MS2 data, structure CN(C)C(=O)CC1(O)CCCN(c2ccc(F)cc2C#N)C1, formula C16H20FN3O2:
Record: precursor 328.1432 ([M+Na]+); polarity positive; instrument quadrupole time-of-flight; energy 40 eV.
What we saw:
Short [below 5%]: 121.0631 [C6H10NaO+], 128.0546, 242.0899, 123.0588, 242.1021 [C12H15N2NaO2+], 171.0938 | Medium [5-30%]: 328.1473, 155.0278, 242.0730 [C13H9FN3O+], 113.0285 | Tall [above 30% of base peak]: 241.0747 [C12H11FN2NaO+]
